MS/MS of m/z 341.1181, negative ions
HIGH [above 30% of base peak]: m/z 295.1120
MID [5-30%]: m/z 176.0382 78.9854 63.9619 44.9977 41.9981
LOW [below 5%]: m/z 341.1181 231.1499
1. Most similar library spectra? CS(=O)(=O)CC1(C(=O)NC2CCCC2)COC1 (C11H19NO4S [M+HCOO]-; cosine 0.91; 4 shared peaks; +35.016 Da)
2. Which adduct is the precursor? [M+HCOO]-
3. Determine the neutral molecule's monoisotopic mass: 296.1195
4. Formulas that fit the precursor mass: C14H20N2O3S (+1.5 ppm), C12H22FO5P (+3.4 ppm), C17H16F4 (+3.7 ppm), C11H18F6O2 (-4.1 ppm), C12H25O4PS (-4.1 ppm); 19 CHNOPSFCl formulas within 5 ppm
5. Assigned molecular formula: C14H20N2O3S
6. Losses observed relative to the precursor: CH2O2 (formic acid from the adduct) to 295.1120
7. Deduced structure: Cc1cccc(CNC2(C(N)=O)CCS(=O)(=O)CC2)c1
8. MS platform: Orbitrap ID-X
9. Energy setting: merged NCE 15/20/60
